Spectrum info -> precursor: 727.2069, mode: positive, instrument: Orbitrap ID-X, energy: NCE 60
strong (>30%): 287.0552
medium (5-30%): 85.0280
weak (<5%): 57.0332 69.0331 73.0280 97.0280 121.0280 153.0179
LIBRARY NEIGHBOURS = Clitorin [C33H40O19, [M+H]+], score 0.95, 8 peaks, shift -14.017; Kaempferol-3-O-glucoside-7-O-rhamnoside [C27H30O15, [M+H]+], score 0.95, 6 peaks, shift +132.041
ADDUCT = [M+H]+
NEUTRAL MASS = 726.2007
FORMULA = C32H38O19
FRAGMENTS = 287.0552 C15H11O6+, 97.0280 C5H5O2+, 85.0280 C4H5O2+, 69.0331 C4H5O+
CLASS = Flavonoids / Flavonoid glycosides
GROUPS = phenol; alcohol; glycoside; benzene ring
SMILES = c1(O)cc(OC2OC(C)C(O)C(O)C2O)cc2oc(-c3ccc(O)cc3)c(OC3OC(CO)C(OC4OC(CO)C(O)C(O)C4O)C3O)c(=O)c12
